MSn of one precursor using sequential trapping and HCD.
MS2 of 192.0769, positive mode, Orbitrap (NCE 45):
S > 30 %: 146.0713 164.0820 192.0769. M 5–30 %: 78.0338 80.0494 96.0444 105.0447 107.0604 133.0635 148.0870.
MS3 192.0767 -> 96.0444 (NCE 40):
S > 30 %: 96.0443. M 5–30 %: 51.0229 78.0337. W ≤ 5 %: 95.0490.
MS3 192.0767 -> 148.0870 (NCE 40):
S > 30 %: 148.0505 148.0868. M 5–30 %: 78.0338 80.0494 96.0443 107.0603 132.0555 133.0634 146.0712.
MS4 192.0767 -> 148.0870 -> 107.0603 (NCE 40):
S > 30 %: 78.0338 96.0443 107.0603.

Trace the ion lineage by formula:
C9H10N3O2+ -(CO2)-> C8H10N3+ -(C2H3N)-> C6H7N2+
1. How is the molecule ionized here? [M+H]+
2. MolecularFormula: C9H9N3O2
3. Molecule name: 1,3-dimethyl-1H-pyrazolo[3,4-b]pyridine-5-carboxylic acid
4. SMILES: Cc1nn(C)c2ncc(C(=O)O)cc12
